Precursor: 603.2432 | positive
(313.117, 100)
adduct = [2M+Na]+
formula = C15H18N2O4
precursor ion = C30H36N4NaO8+
instrument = Bruker timsTOF Pro 2
collision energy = 20 eV
ccs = 222.0
